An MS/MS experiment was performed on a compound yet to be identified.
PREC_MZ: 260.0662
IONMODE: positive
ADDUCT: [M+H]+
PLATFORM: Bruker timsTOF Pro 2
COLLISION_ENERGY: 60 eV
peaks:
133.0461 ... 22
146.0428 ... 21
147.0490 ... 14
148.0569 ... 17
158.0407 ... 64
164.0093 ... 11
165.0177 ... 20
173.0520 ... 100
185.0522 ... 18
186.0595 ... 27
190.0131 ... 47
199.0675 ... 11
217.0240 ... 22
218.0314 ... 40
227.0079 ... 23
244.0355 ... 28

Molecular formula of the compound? C13H10FN3S
2D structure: CNc1ncnc2scc(-c3ccc(F)cc3)c12
